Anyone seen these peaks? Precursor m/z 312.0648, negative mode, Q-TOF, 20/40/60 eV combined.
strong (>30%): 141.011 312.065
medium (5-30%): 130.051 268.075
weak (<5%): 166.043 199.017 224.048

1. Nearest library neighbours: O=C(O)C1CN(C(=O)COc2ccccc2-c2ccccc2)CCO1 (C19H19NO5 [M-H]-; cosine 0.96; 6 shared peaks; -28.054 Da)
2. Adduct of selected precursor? [M-H]-
3. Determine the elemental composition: C14H16ClNO5
4. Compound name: 4-[2-(3-chloro-2-methylphenoxy)acetyl]morpholine-2-carboxylic acid
5. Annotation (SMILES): Cc1c(Cl)cccc1OCC(=O)N1CCOC(C(=O)O)C1
